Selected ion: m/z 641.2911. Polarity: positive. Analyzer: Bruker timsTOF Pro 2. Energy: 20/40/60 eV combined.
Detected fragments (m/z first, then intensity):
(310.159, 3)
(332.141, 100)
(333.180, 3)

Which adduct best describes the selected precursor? [2M+Na]+
Candidate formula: C15H23N3O2S
Which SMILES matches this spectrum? O=C(NCCc1nccs1)N1CCC(C2CCCO2)CC1
Annotated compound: 4-(oxolan-2-yl)-N-[2-(1,3-thiazol-2-yl)ethyl]piperidine-1-carboxamide
